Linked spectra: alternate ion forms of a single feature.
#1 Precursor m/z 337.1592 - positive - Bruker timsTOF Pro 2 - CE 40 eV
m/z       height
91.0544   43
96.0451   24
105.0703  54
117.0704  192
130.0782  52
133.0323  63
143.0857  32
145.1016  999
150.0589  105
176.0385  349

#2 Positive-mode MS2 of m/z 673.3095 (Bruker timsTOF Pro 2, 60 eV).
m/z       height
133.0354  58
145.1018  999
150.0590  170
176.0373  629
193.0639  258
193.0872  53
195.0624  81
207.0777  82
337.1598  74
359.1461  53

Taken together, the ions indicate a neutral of 336.1519 from 337.1592 as [M+H]+; 336.1511 from 673.3095 as [2M+H]+.
{"formula": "C17H24N2O3S", "fragments": "from the [2M+H]+ precursor, 193.0639 C6H13N2O3S+, 176.0373 C6H10NO3S+, 150.0590 C5H12NO2S+, 145.1018 C11H13+", "smiles": "CC1CCC(NC(=O)N2CCC(S(C)(=O)=O)C2)c2ccccc21"}
